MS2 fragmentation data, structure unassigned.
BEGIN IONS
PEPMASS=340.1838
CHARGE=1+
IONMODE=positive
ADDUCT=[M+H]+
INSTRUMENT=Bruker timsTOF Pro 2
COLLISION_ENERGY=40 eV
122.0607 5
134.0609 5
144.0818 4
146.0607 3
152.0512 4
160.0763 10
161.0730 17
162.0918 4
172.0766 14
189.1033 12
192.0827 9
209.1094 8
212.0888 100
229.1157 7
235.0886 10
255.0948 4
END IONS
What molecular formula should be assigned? C17H23F2N3O2. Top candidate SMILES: CC1(NC(=O)NC2CCN(c3ccccc3OC(F)F)C2)CCC1.
